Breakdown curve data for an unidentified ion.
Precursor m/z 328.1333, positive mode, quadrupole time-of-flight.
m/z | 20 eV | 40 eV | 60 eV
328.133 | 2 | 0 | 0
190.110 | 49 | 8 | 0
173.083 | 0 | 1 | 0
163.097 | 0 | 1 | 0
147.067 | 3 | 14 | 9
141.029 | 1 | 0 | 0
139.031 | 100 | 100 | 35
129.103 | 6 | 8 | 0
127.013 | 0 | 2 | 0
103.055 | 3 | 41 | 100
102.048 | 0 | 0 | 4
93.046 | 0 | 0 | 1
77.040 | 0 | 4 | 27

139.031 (C8H8Cl+) dominates at low energy and 103.055 (C8H7+) at high energy.
1. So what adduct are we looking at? [M+H]+
2. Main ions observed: 190.110 C9H12N5+; 147.067 C7H7N4+; 139.031 C8H8Cl+; 103.055 C8H7+; 77.040 C6H5+
3. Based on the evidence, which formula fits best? C17H18ClN5
4. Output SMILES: c1(C(C)N2CCN(c3nccnc3C#N)CC2)ccc(Cl)cc1
